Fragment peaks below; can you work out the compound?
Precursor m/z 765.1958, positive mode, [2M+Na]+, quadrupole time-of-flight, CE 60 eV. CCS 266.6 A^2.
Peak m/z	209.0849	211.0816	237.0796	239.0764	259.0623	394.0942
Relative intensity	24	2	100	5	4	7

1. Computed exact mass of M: 371.1037
2. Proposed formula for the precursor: C38H36Cl2N6NaO6+
3. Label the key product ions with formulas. 237.0796 C12H14ClN2O+
4. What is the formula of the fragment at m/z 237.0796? C12H14ClN2O+
5. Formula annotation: C19H18ClN3O3
6. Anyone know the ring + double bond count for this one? 12
7. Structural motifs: lactam, tertiary amine, benzene ring, furan, aryl chloride
8. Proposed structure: CN(Cc1cc(-c2ccco2)on1)C1CCN(c2ccccc2Cl)C1=O
9. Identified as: 1-(2-chlorophenyl)-3-({[5-(furan-2-yl)-1,2-oxazol-3-yl]methyl}(methyl)amino)pyrrolidin-2-one
